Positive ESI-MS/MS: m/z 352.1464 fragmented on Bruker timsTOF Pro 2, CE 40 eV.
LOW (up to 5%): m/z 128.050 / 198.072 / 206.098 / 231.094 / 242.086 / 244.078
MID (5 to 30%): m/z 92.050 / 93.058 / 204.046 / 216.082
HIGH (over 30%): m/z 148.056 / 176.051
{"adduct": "[M+H]+", "fragments": "204.046 C11H7FNO2+; 176.051 C10H7FNO+; 148.056 C9H7FN+; 93.058 C6H7N+", "formula": "C20H18FN3O2", "rdbe": "13", "groups": "amide, benzene ring, pyridine, aryl fluoride", "smiles": "Cc1cc(F)c2nc(O)cc(C(=O)N(Cc3ccccn3)C3CC3)c2c1"}
